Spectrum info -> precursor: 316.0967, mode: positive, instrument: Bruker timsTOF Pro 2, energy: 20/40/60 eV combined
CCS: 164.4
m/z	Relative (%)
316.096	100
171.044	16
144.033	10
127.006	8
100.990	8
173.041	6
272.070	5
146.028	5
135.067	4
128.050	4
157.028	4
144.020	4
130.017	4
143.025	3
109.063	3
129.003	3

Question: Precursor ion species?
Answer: [M+H]+
Question: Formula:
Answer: C15H14ClN5O
Question: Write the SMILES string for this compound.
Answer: N#Cc1cccc(C2CN(c3ncnc(N)c3Cl)CCO2)c1
Question: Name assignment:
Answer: 3-[4-(6-amino-5-chloropyrimidin-4-yl)morpholin-2-yl]benzonitrile
